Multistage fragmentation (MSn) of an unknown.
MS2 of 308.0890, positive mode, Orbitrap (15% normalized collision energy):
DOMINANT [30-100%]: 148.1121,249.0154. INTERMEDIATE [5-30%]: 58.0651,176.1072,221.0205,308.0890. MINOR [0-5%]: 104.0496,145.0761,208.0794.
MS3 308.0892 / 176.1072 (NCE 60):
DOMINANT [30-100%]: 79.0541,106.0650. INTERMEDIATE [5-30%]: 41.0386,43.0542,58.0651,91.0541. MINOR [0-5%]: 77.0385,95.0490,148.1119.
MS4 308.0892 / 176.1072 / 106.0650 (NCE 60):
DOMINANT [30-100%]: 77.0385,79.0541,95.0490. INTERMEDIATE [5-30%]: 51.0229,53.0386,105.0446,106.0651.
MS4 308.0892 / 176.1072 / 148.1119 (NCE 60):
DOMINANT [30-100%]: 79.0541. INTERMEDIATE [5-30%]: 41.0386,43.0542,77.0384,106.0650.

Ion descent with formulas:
C14H18N3OS2+, minus C3H4N2S2 gives C11H14NO+, minus C4H6O gives C7H8N+
C14H18N3OS2+, minus C3H4N2S2 gives C11H14NO+, minus CO gives C10H14N+
Which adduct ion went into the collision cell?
[M+H]+
State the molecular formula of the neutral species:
C14H17N3OS2
SMILES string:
Cc1nnc(SC(C(=O)NC(C)C)c2ccccc2)s1
